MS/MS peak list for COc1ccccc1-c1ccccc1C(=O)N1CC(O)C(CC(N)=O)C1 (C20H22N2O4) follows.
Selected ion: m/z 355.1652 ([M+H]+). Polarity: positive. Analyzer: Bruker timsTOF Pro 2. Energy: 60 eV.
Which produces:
# m/z;relative abundance;Annotation
139.0551;7;C11H7+
140.0623;7;C11H8+
152.0627;5;C12H8+
165.0707;7;C13H9+
168.0575;81;C12H8O+
195.0452;9;C13H7O2+
196.0524;100;C13H8O2+
211.0764;5;C14H11O2+
Ion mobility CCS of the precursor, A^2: 180.4
